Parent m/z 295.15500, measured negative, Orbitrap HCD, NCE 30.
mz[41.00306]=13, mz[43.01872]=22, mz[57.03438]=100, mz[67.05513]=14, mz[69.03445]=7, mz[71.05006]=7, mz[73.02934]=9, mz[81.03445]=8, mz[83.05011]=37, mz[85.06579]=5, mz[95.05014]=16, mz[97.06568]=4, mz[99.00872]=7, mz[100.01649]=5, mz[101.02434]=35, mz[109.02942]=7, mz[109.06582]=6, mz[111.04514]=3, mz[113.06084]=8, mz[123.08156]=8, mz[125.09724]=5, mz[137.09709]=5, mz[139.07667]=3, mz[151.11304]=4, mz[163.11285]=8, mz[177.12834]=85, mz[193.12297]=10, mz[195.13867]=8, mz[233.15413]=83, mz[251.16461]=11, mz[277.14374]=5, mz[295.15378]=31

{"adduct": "[M-H]-", "formula": "C16H24O5", "fragments": "233.15413 C15H21O2-; 177.12834 C12H17O-; 101.02434 C4H5O3-; 83.05011 C5H7O-; 57.03438 C3H5O-", "class": "Fatty Acyls / Fatty acids and conjugates", "smiles": "CC(=O)CCCC=CC1CC(O)CC1C(O)C=CC(=O)O"}
